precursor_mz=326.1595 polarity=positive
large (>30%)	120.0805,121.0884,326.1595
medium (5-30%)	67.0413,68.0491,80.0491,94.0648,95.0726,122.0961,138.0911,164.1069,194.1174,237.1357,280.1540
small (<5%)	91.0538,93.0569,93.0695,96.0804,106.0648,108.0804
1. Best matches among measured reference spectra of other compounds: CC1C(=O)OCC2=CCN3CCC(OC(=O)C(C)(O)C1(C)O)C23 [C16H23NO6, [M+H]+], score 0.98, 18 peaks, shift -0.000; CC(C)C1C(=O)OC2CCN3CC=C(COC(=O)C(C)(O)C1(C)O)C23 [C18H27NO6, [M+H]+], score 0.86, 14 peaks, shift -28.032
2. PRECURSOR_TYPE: [M+H]+
3. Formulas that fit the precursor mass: C16H23NO6 (-1.0 ppm), C11H24ClN5O4 (+1.7 ppm), C10H24N5O5P (+2.2 ppm), C15H18F3N5 (+2.4 ppm), C12H20ClN9 (-2.4 ppm); 15 CHNOPSFCl formulas within 5 ppm
4. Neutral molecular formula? C16H23NO6
5. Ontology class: Organoheterocyclic compounds > Pyrrolizines
6. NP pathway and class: Alkaloids; Ornithine alkaloids; Pyrrolizidine alkaloids
7. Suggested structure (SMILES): CC1C(=O)OC2CCN3CC=C(COC(=O)C(C)(O)C1(C)O)C23
8. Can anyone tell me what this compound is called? monocrotaline
9. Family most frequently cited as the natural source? Fabaceae
10. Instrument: Orbitrap ID-X
11. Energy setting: NCE 20/45/60 merged
